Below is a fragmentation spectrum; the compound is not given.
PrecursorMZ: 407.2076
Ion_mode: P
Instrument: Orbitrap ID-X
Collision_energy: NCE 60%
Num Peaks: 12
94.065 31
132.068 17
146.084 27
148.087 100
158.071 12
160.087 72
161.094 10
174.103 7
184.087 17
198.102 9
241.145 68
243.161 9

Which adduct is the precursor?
[M+H]+
What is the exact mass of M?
406.2005
What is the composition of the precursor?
C23H27N4O3+
Write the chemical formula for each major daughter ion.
241.145 C14H17N4+; 160.087 C9H10N3+; 148.087 C8H10N3+
The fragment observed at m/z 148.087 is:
C8H10N3+
Determine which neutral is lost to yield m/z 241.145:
C9H10O3
What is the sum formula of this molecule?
C23H26N4O3
What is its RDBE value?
13
Functional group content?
amide, methoxy, aniline nitrogen, benzene ring, pyrrolidine, imidazole
Structure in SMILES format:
COc1ccccc1OCC(=O)N1CC2CN(c3nc4ccccc4n3C)CC2C1
